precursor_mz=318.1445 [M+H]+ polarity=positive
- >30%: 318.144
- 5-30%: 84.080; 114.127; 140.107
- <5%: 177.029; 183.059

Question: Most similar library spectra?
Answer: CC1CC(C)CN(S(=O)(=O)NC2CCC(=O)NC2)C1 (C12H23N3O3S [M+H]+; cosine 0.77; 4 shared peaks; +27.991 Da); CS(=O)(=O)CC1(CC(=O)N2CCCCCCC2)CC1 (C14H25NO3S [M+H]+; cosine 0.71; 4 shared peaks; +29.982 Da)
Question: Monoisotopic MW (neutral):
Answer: 317.1373
Question: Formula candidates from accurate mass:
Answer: C14H21F2N3OS (-0.4 ppm), C10H25Cl2N5O2 (-4.1 ppm), C13H20FN3O5 (-4.7 ppm); 19 CHNOPSFCl formulas within 5 ppm
Question: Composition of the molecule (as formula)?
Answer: C14H21F2N3OS
Question: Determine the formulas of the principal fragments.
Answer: 140.107 C8H14NO+, 114.127 C7H16N+, 84.080 C5H10N+
Question: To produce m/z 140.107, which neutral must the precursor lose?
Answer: C6H8F2N2S
Question: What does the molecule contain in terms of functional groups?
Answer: amide, piperidine, thiazole
Question: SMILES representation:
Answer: O=C(Cc1csc(NCC(F)F)n1)N1CCCC(C)C1C
Question: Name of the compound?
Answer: 2-{2-[(2,2-difluoroethyl)amino]-1,3-thiazol-4-yl}-1-(2,3-dimethylpiperidin-1-yl)ethan-1-one
Question: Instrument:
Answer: Orbitrap ID-X
Question: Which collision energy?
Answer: NCE 20%
